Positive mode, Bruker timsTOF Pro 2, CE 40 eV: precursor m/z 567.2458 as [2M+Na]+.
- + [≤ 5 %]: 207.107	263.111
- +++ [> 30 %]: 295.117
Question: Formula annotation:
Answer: C14H16N4O2
Question: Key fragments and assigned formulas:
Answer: 295.117 C14H16N4NaO2+
